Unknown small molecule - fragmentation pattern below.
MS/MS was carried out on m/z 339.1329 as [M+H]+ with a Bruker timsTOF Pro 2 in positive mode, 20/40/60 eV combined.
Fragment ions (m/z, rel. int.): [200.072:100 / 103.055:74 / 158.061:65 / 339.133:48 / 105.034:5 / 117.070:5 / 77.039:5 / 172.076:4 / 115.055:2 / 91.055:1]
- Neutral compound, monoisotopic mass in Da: 338.1242
- Identify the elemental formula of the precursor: C17H18F3N2O2+
- Product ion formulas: 200.072 C12H10NO2+
- m/z 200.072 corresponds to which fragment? C12H10NO2+
- Which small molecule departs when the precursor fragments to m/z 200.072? C5H8F3N
- So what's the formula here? C17H17F3N2O2
- RDB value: 9
- Functional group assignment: amide, benzene ring, trifluoromethyl
- Any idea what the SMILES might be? C=CCN(CC(F)(F)F)C(=O)CCc1ncc(-c2ccccc2)o1
